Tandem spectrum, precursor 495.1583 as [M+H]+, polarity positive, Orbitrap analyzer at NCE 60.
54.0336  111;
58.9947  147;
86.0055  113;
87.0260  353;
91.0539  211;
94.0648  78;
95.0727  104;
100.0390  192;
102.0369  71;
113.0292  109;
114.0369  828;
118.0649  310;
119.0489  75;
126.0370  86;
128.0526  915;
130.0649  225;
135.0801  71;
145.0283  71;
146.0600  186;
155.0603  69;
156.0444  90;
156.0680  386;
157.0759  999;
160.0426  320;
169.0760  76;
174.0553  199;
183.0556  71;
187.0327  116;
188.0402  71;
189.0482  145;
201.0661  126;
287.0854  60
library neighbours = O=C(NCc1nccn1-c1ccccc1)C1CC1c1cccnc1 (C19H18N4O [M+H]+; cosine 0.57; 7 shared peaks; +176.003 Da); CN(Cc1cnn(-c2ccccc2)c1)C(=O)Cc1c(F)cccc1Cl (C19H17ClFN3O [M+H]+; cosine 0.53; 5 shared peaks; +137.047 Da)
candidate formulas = C26H26N2O6S (-0.3 ppm), C20H24F5N4O3P (+0.8 ppm), C18H21F2N10O3P (+1.3 ppm), C12H32ClN10O3PS2 (-3.3 ppm); 208 CHNOPSFCl formulas within 5 ppm
formula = C26H26N2O6S
fragments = 160.0426 C6H10NO2S+, 157.0759 C10H9N2+, 130.0649 C9H8N+, 128.0526 C6H10NS+, 118.0649 C8H8N+, 114.0369 C5H8NS+, 91.0539 C7H7+, 87.0260 C4H7S+
diagnostic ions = 91.0539 = benzyl/tropylium
class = Organic acids and derivatives > Carboxylic acids and derivatives > Amino acids, peptides, and analogues
smiles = CC1(C)SC2C(NC(=O)C(C(=O)Oc3ccc4c(c3)CCC4)c3ccccc3)C(=O)N2C1C(=O)O
name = Carindacillin
